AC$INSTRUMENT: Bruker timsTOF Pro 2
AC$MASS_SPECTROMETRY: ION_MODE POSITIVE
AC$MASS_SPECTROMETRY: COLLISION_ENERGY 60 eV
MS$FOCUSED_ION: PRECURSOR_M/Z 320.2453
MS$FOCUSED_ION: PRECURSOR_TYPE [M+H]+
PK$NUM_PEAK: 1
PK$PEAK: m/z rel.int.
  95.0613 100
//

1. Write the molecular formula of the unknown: C17H29N5O
2. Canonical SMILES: CN(C(=O)N1CCCN(Cc2cnn(C)c2)CC1)C1CCCC1
